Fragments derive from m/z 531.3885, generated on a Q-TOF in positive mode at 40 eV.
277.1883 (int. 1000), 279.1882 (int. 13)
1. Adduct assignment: [2M+Na]+
2. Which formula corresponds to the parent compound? C14H26N2O2
